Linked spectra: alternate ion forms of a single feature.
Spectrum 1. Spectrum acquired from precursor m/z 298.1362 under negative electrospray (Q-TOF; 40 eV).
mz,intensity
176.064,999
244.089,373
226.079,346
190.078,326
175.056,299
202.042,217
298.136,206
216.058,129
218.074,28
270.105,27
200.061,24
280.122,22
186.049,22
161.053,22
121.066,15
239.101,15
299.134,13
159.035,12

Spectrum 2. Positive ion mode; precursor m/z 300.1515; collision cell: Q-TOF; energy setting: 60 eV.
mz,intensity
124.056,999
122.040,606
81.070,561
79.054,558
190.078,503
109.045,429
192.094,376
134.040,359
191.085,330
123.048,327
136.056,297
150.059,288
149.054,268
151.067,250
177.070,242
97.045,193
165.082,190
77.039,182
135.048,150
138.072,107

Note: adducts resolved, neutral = 299.1435 from 298.1362 as [M-H]-; 299.1442 from 300.1515 as [M+H]+.
1. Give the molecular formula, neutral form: C17H18FN3O
2. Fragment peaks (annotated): from the [M-H]- precursor, 244.089 C13H11FN3O-; 226.079 C13H9FN3-; 202.042 C10H5FN3O-; 190.078 C10H9FN3-; 176.064 C9H7FN3-
3. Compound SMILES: Cn1cnc(-c2ccc(F)cc2)c1NC(=O)C1CC=CCC1
4. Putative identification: N-[4-(4-fluorophenyl)-1-methyl-1H-imidazol-5-yl]cyclohex-3-ene-1-carboxamide
